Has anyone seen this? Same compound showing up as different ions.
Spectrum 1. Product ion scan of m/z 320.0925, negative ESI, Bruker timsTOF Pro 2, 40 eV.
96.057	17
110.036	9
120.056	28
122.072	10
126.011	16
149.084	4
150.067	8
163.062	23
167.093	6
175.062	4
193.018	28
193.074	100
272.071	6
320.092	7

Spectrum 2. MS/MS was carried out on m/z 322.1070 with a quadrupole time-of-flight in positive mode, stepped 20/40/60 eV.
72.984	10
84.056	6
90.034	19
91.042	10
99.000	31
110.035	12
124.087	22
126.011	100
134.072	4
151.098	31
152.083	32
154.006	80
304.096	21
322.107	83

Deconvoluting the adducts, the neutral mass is 321.0998 from 320.0925 as [M-H]-; 321.0997 from 322.1070 as [M+H]+.
1. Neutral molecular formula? C14H16ClN5O2
2. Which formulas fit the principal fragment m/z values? from the [M+H]+ precursor, 304.096 C14H15ClN5O+; 154.006 C7H5ClNO+; 151.098 C7H11N4+; 126.011 C6H5ClN+; 124.087 C6H10N3+
3. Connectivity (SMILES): Cc1n[nH]c(C2OCCC2NC(=O)c2cncc(Cl)c2C)n1
4. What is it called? 5-chloro-4-methyl-N-[(2R,3S)-2-(3-methyl-1H-1,2,4-triazol-5-yl)oxolan-3-yl]pyridine-3-carboxamide
